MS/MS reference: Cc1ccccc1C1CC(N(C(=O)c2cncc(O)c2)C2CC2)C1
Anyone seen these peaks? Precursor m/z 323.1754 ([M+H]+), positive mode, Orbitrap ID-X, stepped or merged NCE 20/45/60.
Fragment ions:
91.0541 (0.062)
94.0285 (0.134)
96.0441 (0.070)
105.0697 (0.179)
117.0698 (0.118)
122.0236 (0.177)
124.0393 (0.203)
130.0777 (0.124)
134.0601 (0.080)
145.1012 (0.181)
200.1434 (0.069)
323.1754 (1.000)
